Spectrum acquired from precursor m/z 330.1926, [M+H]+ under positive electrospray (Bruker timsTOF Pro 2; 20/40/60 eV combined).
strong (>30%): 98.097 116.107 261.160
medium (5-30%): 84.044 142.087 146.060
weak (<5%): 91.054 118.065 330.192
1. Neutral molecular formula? C17H23N5O2
2. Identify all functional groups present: urea; benzene ring; morpholine
3. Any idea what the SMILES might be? CC1CN(C(=O)NCc2ccc(Cn3cncn3)cc2)CC(C)O1
4. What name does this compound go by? 2,6-dimethyl-N-({4-[(1H-1,2,4-triazol-1-yl)methyl]phenyl}methyl)morpholine-4-carboxamide
